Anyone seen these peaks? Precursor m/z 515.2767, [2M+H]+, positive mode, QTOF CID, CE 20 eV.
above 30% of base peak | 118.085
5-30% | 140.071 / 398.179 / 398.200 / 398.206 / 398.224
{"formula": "C12H17F2N3O"}
